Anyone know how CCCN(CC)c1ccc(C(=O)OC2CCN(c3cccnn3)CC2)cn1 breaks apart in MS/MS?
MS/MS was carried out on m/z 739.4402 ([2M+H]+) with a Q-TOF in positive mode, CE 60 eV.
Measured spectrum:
LARGE (over 30%):
162.103 [C9H12N3+] 191.118 [C11H15N2O+]
MEDIUM (5 to 30%):
108.056 [C5H6N3+] 209.129 [C11H17N2O2+]
